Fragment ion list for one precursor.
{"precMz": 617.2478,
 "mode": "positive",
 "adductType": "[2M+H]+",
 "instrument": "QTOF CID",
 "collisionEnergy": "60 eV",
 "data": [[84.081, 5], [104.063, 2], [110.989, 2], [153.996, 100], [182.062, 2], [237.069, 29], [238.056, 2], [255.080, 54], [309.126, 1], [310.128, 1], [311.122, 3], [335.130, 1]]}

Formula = C15H20N2O3S
Smiles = NC(=O)c1ccc(C(=O)N2CCCC(OCC3CC3)C2)s1
